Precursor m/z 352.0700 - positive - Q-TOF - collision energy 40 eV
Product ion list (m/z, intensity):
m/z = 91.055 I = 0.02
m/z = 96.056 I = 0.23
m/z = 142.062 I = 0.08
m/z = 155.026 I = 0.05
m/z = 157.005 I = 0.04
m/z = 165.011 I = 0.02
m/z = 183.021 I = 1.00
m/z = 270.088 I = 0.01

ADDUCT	[M+H]+
FORMULA	C15H14ClN3O5
SMILES	O=C(O)Cn1ccc(NC(=O)Cc2cc(Cl)c3c(c2)OCCO3)n1
NAME	2-{3-[2-(8-chloro-2,3-dihydro-1,4-benzodioxin-6-yl)acetamido]-1H-pyrazol-1-yl}acetic acid
